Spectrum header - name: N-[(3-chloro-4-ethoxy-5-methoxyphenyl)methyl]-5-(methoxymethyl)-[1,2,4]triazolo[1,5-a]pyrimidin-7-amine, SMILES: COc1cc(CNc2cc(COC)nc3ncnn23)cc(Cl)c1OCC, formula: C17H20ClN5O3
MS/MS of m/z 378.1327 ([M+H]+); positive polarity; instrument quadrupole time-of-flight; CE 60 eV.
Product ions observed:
65.0390(2)
77.0388(8)
79.0544(3)
92.0259(3)
108.0569(2)
120.0208(3)
121.0287(20)
128.0028(38)
155.9979(48)
171.0211(100)
